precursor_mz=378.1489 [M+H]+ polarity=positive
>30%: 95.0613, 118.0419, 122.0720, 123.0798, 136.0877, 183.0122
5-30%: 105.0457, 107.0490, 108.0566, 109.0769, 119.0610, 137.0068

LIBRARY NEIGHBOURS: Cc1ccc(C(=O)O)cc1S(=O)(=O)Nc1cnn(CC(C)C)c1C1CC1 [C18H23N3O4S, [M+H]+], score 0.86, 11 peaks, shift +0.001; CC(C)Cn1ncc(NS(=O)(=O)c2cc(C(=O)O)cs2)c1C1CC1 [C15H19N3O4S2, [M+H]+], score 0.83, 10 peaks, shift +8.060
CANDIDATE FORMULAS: C11H20F5N7S (-1.3 ppm), C18H23N3O4S (+1.8 ppm), C17H25ClFNO5 (+2.9 ppm); 99 CHNOPSFCl formulas within 10 ppm
FORMULA: C18H23N3O4S
PRECURSOR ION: C18H24N3O4S+
FRAGMENTS: 183.0122 C8H7O3S+, 137.0068 C7H5OS+, 136.0877 C7H10N3+, 122.0720 C6H8N3+, 119.0610 C7H7N2+, 109.0769 C6H9N2+, 107.0490 C7H7O+, 105.0457 C6H5N2+
GROUPS: carboxylic acid, sulfonamide, benzene ring, pyrazole
SMILES: C1CC1c1c(NS(=O)(=O)c2ccc(C)c(C(=O)O)c2)cnn1CC(C)C
INSTRUMENT: Bruker timsTOF Pro 2
COLLISION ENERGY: 60 eV
CCS: 186.0
